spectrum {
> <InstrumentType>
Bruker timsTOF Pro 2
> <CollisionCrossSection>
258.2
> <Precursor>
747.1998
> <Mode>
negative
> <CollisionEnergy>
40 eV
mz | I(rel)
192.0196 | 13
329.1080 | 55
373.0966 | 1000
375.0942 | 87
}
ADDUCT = [2M-H]-
FORMULA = C19H19ClN2O4
